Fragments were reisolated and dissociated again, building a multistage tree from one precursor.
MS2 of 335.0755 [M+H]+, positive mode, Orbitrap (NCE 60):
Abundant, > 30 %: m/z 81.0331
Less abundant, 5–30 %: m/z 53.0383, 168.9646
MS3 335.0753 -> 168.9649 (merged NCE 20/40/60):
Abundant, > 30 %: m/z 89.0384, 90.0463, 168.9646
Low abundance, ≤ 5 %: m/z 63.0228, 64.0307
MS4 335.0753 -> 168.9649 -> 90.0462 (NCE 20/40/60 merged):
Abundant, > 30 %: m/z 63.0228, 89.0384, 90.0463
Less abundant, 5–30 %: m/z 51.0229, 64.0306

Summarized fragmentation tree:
C16H20BrN2O+ -(C9H14N2O)-> C7H6Br+ -(Br)-> C7H6+
Formula	C16H19BrN2O
Name	1-(2-Bromobenzyl)-4-(2-furylmethyl)piperazine
Smiles	Brc1ccccc1CN1CCN(Cc2ccco2)CC1
